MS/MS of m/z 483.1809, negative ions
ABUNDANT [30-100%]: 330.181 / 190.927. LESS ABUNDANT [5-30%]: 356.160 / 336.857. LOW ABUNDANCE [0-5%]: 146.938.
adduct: [M-H]-
formula: C25H29ClN4O4
instrument: Orbitrap ID-X
collision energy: NCE 15
